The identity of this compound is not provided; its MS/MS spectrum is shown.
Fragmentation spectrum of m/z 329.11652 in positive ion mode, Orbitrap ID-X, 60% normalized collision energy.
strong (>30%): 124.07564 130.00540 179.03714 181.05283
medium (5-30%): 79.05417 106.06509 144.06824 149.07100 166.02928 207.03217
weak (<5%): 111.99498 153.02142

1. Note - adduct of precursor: [M+H]+
2. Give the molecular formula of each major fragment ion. 207.03217 C10H8ClN2O+; 181.05283 C9H10ClN2+; 179.03714 C9H8ClN2+
3. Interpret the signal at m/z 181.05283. C9H10ClN2+
4. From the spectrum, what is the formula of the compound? C17H17ClN4O
5. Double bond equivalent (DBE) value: 11
6. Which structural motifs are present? amide, pyridine, imidazole, aryl chloride
7. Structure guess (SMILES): CCc1nc2ccc(Cl)cn2c1C(=O)NCc1cc(C)ccn1
